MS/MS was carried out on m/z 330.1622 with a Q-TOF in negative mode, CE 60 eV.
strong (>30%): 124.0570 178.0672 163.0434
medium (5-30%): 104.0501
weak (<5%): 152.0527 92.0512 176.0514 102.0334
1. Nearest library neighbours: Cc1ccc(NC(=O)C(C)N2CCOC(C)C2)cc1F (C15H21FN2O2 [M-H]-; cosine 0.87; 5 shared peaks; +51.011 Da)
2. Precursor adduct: [M-H]-
3. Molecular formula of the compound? C18H22FN3O2
4. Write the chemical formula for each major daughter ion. 178.0672 C10H9FNO-, 163.0434 C9H6FNO-, 124.0570 C7H7FN-
5. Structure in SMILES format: n1ccoc1C1CCN(C(C)C(=O)Nc2ccc(C)c(F)c2)CC1
6. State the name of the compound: N-(3-fluoro-4-methylphenyl)-2-[4-(1,3-oxazol-2-yl)piperidin-1-yl]propanamide
